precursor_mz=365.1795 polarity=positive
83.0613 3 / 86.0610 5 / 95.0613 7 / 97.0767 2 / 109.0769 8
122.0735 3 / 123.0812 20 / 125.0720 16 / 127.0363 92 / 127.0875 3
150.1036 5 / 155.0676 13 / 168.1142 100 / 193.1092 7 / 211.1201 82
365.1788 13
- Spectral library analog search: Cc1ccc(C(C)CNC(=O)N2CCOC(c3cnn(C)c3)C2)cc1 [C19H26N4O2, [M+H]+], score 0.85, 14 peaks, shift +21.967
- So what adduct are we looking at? [M+H]+
- Possible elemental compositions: C18H22F2N4O2 (+3.1 ppm), C21H21FN4O (+6.3 ppm), C12H27ClF2N4O4 (+9.2 ppm); 65 CHNOPSFCl formulas within 10 ppm
- Which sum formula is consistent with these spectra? C18H22F2N4O2
- Precursor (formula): C18H23F2N4O2+
- Main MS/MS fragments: 211.1201 C9H15N4O2+, 155.0676 C9H9F2+, 127.0363 C7H5F2+, 86.0610 C4H8NO+, 83.0613 C4H7N2+
- List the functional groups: urea; benzene ring; morpholine; pyrazole; aryl fluoride
- Chemical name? N-[1-(2,4-difluorophenyl)propyl]-2-(1-methyl-1H-pyrazol-4-yl)morpholine-4-carboxamide
- Best-matching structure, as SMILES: CCC(NC(=O)N1CCOC(c2cnn(C)c2)C1)c1ccc(F)cc1F
- MS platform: Bruker timsTOF Pro 2
- CE: 20/40/60 eV combined
- CCS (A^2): 180.6
